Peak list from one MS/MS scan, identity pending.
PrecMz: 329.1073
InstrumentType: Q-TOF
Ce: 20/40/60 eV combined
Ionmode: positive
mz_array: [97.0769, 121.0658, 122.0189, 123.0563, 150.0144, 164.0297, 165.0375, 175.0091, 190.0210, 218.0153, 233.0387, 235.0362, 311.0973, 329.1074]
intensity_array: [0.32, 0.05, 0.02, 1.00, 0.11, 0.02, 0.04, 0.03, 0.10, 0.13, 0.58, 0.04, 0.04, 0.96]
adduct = [M+H]+
formula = C16H16N4O2S
groups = amide, methoxy, benzene ring, pyrazole, thiazole
smiles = COc1ccc(-c2csc(NC(=O)c3cc(C)nn3C)n2)cc1
